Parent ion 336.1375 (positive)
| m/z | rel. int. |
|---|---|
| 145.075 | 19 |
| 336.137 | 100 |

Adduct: [M+H]+
Neutral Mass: 335.1304
Formula: C16H21N3O3S
Smiles: CS(=O)(=O)NC1CC(Cn2ccnc2-c2ccccc2)CC1O
Instrument: Orbitrap ID-X
Collision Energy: NCE 20%
